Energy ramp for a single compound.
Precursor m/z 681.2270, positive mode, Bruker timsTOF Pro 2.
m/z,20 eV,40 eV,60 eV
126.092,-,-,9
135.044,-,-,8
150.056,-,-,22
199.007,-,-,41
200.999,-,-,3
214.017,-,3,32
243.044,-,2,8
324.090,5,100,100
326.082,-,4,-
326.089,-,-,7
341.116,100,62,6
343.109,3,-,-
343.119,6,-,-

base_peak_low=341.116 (C15H21N2O5S+); base_peak_high=324.090 (C15H18NO5S+)
Precursor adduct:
[2M+H]+
Base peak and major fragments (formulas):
341.116 C15H21N2O5S+; 324.090 C15H18NO5S+; 214.017 C8H8NO4S+; 150.056 C8H8NO2+
Formula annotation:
C15H20N2O5S
Annotated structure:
COc1ccc(S(=O)(=O)N2CCC3(CCOC3)C2)cc1C(N)=O
